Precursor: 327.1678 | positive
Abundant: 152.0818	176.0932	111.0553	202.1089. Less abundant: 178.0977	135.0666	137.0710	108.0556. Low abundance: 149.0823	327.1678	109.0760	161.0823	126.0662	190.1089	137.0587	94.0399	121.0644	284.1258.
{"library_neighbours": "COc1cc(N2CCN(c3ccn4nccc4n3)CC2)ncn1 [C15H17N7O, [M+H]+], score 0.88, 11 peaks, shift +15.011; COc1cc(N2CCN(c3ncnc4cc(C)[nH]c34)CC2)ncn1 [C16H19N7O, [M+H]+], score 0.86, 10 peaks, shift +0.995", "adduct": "[M+H]+", "formula": "C15H18N8O", "groups": "methoxy; piperazine; pyrimidine", "smiles": "COc1cc(N2CCN(c3nccn4c(C)nnc34)CC2)ncn1", "instrument": "Orbitrap ID-X", "collision_energy": "NCE 45%"}
